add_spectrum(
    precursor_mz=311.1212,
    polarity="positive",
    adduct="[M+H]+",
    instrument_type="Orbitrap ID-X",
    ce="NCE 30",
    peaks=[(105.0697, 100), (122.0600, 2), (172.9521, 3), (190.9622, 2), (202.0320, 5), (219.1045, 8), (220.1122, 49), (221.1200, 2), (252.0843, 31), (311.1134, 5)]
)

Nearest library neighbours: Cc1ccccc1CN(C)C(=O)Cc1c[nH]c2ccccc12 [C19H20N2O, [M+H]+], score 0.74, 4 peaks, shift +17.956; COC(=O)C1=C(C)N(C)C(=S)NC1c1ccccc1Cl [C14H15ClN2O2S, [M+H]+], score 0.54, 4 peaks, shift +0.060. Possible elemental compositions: C18H18N2OS (-0.2 ppm), C10H14N8O4 (+0.4 ppm), C10H20ClFN6S (-1.1 ppm), C9H18F4N2O5 (-4.1 ppm), C13H13F3N6 (-4.7 ppm); 21 CHNOPSFCl formulas within 5 ppm. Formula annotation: C18H18N2OS. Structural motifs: amide, thioether, benzene ring, indole. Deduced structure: Cc1ccccc1Cn1cc(SCC(N)=O)c2ccccc21.
